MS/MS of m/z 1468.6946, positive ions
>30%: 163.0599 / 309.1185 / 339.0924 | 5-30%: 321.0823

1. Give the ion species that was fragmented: [M+NH4]+
2. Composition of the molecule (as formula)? C68H106O33
3. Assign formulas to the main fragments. 309.1185 C12H21O9+; 163.0599 C6H11O5+
4. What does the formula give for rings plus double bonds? 16
5. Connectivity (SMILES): CC1(C)C(OC2OC(C(=O)O)C(O)C(OC3OC(CO)C(O)C(O)C3OC3OC(C)C(O)C(O)C3OC3OCC(O)C(O)C3O)C2OC2OC(CO)C(O)C(O)C2O)CCC2(C)C1CCC1(C)C2CCC23OC(O)C4(C(OC(C)=O)CC12C)C(OC(C)=O)C(OC(=O)C(C)=CC)C(C)(C)CC43
6. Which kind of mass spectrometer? Orbitrap ID-X
7. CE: NCE 15%
